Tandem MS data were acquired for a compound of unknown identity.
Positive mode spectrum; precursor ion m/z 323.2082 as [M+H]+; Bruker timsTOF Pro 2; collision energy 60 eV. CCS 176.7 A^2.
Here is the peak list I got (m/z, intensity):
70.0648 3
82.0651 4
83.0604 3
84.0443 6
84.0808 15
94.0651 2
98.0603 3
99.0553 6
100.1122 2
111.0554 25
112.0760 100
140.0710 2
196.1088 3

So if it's [M+H]+, the molecule itself is 323.2082 - 1.0073 = 322.2009 Da.
Note: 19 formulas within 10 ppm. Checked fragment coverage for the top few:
C9H26N10OS -0.8 ppm, 100%
C16H26N4O3 +1.3 ppm, 100%
C12H22N10O +9.7 ppm, 100%
Tie-break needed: C16H26N4O3 = C12H22N10O on fragment coverage. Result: C16H26N4O3 (+1.3 ppm, RDBE 6).
Here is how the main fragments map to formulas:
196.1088 C9H14N3O2+, loss of C7H13NO
112.0760 C6H10NO+, loss of C10H17N3O2
111.0554 C5H7N2O+, loss of C11H20N2O2
99.0553 C4H7N2O+, loss of C12H20N2O2
98.0603 C5H8NO+, loss of C11H19N3O2
84.0808 C5H10N+, loss of C11H17N3O3; tetrahydropyridinium (piperidine type)
84.0443 C4H6NO+, loss of C12H21N3O2
82.0651 C5H8N+, loss of C11H19N3O3
70.0648 C4H8N+, loss of C12H19N3O3
Product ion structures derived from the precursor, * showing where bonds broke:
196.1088 *CN1CC(C)OC(c2nnc(C)o2)C1
111.0554 *CC(*)c1nnc(C)o1
99.0553 *C(*)c1nnc(C)o1
98.0603 *C1CN(*)CC(C)O1
Top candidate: 2-[(2R,6R)-2-methyl-6-(5-methyl-1,3,4-oxadiazol-2-yl)morpholin-4-yl]-1-(4-methylpiperidin-1-yl)ethan-1-one, C16H26N4O3, SMILES Cc1nnc(C2CN(CC(=O)N3CCC(C)CC3)CC(C)O2)o1
